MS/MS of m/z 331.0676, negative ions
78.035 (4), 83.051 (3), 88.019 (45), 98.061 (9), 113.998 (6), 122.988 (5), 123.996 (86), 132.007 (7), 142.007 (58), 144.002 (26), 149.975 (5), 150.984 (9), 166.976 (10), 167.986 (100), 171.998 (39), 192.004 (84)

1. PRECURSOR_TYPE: [M-H]-
2. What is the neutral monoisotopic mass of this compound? 332.0739
3. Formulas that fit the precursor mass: C12H14F2N4O3S (-1.8 ppm), C12H20ClF2O4P (-2.1 ppm), C14H15ClF2N2O3 (+2.9 ppm); 90 CHNOPSFCl formulas within 10 ppm
4. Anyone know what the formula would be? C14H15ClF2N2O3
5. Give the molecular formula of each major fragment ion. 192.004 C7H5ClF2NO-; 167.986 C7H3ClNO2-; 142.007 C6H5ClNO-; 123.996 C6H3ClN-; 88.019 C6H2N-
6. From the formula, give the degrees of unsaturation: 7
7. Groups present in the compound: amide, lactam, benzene ring, aryl chloride
8. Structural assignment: C1(=O)CCCCN1CC(=O)Nc1ccc(Cl)c(OC(F)F)c1
9. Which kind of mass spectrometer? Bruker timsTOF Pro 2
10. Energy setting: 60 eV
